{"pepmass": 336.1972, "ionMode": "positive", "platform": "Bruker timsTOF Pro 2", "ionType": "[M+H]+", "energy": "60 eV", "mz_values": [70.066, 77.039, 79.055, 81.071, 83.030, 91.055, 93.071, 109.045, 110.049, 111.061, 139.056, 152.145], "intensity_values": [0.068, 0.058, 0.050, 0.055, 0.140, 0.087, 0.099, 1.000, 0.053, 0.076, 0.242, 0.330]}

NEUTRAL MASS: 335.1897
PRECURSOR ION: C19H27FNO3+
FRAGMENTS: 152.145 C10H18N+, 139.056 C8H8FO+, 111.061 C7H8F+, 109.045 C7H6F+, 83.030 C5H4F+, 81.071 C6H9+, 77.039 C6H5+, 70.066 C4H8N+
DIAGNOSTIC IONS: 109.045 = fluorobenzyl; 77.039 = phenyl; 70.066 = pyrrolinium (proline/pyrrolidine immonium)
FORMULA: C19H26FNO3
RDBE: 7
GROUPS: amide, alcohol, methoxy, benzene ring, pyrrolidine, aryl fluoride
SMILES: COc1ccc(F)cc1CC(=O)N1CCCC1C1CCCCC1O
